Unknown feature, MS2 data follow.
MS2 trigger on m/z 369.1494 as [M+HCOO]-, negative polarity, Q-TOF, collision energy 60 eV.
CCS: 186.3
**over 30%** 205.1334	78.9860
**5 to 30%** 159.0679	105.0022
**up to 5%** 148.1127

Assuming [M+HCOO]-, subtracting the adduct gives 369.1494 - 44.9982 = 324.1512 Da for the neutral.
Exam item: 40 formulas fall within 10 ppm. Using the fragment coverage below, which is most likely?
C16H24N2O3S +1.3 ppm, 100%
C14H21FN6S -6.3 ppm, 100%
C14H23F3N2OS +8.9 ppm, 100%
C12H20N8OS +9.6 ppm, 100%
Fragment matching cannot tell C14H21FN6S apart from C16H24N2O3S; the correct formula is C16H24N2O3S (+1.3 ppm, RDBE 6).
Can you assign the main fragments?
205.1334 C12H17N2O-, loss of C5H8O4S
148.1127 C10H14N-, loss of C7H11NO5S
105.0022 C3H5O2S-, loss of C14H20N2O3
78.9860 CH3O2S-, loss of C16H22N2O3
Portions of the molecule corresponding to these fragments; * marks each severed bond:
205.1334 *N(*)CC(=O)NC(C)c1ccc(C)c(C)c1
148.1127 *NC(C)c1ccc(C)c(C)c1
Identification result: N-[1-(3,4-dimethylphenyl)ethyl]-2-(1,1-dioxo-1lambda6-thiomorpholin-4-yl)acetamide (C16H24N2O3S) with SMILES Cc1ccc(C(C)NC(=O)CN2CCS(=O)(=O)CC2)cc1C.
